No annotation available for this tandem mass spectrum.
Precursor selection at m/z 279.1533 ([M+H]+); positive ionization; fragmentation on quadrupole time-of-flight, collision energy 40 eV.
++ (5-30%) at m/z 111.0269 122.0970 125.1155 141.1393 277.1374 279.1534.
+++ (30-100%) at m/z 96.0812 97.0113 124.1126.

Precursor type [M+H]+; M(neutral) = 279.1533 - 1.0073 = 278.1460 Da.
Got 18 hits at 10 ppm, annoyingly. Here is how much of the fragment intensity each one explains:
C12H23FN2O2S -1.5 ppm, 95%
C15H22N2OS +2.7 ppm, 98%
C12H20F2N2O3 +6.6 ppm, 74%
C8H19FN8S +8.2 ppm, 98%
C15H22N2OS or C8H19FN8S? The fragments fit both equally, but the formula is C15H22N2OS (+2.7 ppm, RDBE 6).
Fragment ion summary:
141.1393 C8H17N2+, loss of C7H6OS
124.1126 C8H14N+, loss of C7H9NOS
122.0970 C8H12N+, loss of C7H11NOS
111.0269 C6H7S+, loss of C9H16N2O
97.0113 C5H5S+, loss of C10H18N2O
96.0812 C6H10N+, loss of C9H13NOS
All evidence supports C15H22N2OS with the connectivity O=C(CCc1ccsc1)NC1CCN2CCCCC12.
